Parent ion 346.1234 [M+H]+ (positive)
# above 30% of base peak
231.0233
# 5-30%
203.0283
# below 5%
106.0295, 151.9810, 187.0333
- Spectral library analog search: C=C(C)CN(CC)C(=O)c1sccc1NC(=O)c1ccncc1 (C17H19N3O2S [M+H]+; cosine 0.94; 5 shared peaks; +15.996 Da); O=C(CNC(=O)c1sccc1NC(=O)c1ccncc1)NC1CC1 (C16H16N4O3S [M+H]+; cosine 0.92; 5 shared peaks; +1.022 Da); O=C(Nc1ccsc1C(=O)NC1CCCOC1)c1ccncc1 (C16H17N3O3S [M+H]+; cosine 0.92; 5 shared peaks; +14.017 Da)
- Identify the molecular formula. C17H19N3O3S
- Precursor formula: C17H20N3O3S+
- Compute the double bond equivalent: 10
- Structure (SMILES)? s1ccc(NC(=O)c2ccncc2)c1C(=O)N1CC(C)OC(C)C1
- Name: N-[2-(2,6-dimethylmorpholine-4-carbonyl)thiophen-3-yl]pyridine-4-carboxamide
- Instrument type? Bruker timsTOF Pro 2
- Energy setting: 40 eV
- CCS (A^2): 191.0
